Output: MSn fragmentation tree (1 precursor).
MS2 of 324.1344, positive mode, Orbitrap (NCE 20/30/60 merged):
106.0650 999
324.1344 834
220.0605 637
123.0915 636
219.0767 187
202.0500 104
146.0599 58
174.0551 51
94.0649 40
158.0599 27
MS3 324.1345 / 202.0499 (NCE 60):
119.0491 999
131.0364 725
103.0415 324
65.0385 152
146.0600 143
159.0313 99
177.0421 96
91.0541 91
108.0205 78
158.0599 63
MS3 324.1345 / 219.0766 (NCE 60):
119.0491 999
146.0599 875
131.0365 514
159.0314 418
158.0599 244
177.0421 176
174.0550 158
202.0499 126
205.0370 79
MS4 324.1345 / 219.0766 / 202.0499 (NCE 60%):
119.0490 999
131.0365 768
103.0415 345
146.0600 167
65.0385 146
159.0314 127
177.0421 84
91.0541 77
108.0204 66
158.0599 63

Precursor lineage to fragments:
C18H18N3O3+, minus C7H10N2 gives C11H8NO3+
C18H18N3O3+, minus C7H7N gives C11H11N2O3+, minus H3N gives C11H8NO3+
{"adduct": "[M+H]+", "formula": "C18H17N3O3", "smiles": "COc1ccc2c(=O)c(C(=O)NCCc3ccccn3)c[nH]c2c1"}
